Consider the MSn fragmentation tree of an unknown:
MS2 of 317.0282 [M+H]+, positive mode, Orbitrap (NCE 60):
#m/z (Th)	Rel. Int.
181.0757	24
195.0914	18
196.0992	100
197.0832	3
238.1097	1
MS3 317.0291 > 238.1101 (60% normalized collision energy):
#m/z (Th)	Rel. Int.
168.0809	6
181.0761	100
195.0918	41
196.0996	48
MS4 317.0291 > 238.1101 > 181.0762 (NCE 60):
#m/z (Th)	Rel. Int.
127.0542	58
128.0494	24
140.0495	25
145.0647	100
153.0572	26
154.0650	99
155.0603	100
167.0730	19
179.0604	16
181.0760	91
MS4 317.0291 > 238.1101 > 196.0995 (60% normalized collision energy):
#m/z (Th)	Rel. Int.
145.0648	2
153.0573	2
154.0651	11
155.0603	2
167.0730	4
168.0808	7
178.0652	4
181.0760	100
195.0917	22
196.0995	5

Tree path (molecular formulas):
C15H14BrN2O+ -(Br)-> C15H14N2O+ -(C2H2O)-> C13H12N2+
FORMULA: C15H13BrN2O
SMILES: CC(=O)Nc1ccc2c(c1)c1cc(Br)ccc1n2C
